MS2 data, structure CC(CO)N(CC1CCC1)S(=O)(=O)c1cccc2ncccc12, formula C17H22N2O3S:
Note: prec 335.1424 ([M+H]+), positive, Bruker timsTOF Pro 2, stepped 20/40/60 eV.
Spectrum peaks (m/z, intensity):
large: [129.058 335.143]
medium: [146.061 209.039 277.101]
small: [102.047 128.050 142.123 194.028 210.022 249.070 267.080]
Collision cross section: 177.4
